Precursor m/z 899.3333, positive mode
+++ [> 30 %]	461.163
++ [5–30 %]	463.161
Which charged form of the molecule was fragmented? [2M+Na]+
Exact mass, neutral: 438.1726
Which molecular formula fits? C23H26N4O3S
Give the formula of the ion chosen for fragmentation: C46H52N8NaO6S2+
MS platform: Bruker timsTOF Pro 2
CE: stepped 20/40/60 eV
CCS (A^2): 288.6
